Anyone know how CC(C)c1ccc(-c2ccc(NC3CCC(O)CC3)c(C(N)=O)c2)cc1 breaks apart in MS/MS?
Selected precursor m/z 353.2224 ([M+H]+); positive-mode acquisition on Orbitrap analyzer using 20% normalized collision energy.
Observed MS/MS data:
238.1232	100
336.1970	50
353.2234	26
255.1498	15
318.1863	13
